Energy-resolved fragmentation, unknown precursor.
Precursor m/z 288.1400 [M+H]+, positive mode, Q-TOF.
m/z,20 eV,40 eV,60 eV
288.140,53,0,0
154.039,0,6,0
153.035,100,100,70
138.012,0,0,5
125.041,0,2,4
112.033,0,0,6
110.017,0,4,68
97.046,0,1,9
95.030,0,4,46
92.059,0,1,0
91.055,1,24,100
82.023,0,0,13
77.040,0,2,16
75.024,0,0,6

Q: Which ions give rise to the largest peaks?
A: 153.035 C8H6FO2+; 110.017 C6H3FO+; 95.030 C6H4F+; 82.023 C5H3F+
Q: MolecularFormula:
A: C17H18FNO2
Q: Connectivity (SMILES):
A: COc1ccc(C(=O)NCCCc2ccccc2)c(F)c1
